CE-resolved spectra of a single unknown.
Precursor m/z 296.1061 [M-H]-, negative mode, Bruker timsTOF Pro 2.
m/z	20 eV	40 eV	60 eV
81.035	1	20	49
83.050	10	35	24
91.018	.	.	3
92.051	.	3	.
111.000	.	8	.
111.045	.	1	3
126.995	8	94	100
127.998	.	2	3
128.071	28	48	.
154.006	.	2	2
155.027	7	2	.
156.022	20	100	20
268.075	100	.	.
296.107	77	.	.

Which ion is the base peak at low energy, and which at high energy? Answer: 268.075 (C13H15ClNO3-) and 126.995 (C6H4ClO-), respectively.
Key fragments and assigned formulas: 268.075 C13H15ClNO3-; 156.022 C7H7ClNO-; 128.071 C6H10NO2-; 126.995 C6H4ClO-; 83.050 C5H7O-; 81.035 C5H5O-
What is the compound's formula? C15H20ClNO3
Top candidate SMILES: CCOc1cc(Cl)ccc1CNC(=O)C1(O)CCCC1
